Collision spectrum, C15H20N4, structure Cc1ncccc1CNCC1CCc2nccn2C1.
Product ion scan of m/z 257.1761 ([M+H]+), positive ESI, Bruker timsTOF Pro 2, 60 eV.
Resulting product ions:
peak & mz & I & Annotation \\
1 & 106.0655 & 100 & C7H8N+ \\
2 & 77.0390 & 45 & C6H5+ \\
3 & 121.0758 & 37 & C7H9N2+ \\
4 & 79.0544 & 29 & C6H7+ \\
5 & 78.0334 & 15 & C5H4N+ \\
6 & 95.0606 & 8 & C5H7N2+ \\
7 & 65.0386 & 5 & C5H5+ \\
8 & 123.0939 & 5 & C7H11N2+ \\
